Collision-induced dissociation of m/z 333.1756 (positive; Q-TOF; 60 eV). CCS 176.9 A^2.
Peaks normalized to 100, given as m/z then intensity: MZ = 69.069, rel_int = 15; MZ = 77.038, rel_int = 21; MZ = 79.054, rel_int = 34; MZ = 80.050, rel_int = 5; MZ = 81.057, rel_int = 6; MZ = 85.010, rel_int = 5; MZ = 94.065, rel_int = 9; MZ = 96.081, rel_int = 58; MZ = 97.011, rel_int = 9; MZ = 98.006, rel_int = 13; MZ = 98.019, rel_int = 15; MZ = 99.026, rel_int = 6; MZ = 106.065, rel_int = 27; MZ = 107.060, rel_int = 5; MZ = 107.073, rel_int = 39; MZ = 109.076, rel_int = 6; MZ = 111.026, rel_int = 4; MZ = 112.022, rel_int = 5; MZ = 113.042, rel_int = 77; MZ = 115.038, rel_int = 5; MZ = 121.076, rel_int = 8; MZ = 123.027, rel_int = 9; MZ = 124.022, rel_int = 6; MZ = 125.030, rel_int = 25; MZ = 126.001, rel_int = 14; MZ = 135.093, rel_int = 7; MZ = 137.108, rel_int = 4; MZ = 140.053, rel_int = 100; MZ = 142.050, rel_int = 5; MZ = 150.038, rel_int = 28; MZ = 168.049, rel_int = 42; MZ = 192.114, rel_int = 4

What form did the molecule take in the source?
[M+H]+
Candidate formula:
C17H24N4OS
What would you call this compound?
1-(4-tert-butyl-1,3-thiazole-5-carbonyl)-3-(1-methyl-1H-imidazol-2-yl)piperidine
Output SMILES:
Cn1ccnc1C1CCCN(C(=O)c2scnc2C(C)(C)C)C1
